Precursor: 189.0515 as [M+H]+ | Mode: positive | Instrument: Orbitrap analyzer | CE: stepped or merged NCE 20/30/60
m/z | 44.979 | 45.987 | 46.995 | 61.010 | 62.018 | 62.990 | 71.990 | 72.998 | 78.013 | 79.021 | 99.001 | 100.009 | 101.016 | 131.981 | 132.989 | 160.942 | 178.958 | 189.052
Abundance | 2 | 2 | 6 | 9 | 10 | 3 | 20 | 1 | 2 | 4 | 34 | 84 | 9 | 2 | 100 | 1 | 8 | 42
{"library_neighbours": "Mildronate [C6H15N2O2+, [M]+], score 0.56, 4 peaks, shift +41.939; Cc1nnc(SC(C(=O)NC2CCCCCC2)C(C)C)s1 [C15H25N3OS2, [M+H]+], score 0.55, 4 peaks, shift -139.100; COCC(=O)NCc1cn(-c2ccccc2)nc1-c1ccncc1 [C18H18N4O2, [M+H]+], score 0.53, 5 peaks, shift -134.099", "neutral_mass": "188.0442", "candidate_formulas": "C7H12N2S2 (+0.2 ppm), C7H4N6O (-2.3 ppm), C12H6F2 (+2.5 ppm), C9H7F3O (-3.6 ppm), C6H8N2O5 (+4.8 ppm)", "formula": "C7H12N2S2", "class": "Organoheterocyclic compounds > Azoles > Imidazoles", "groups": "imidazole", "smiles": "CCC(C)SSc1ncc[nH]1"}
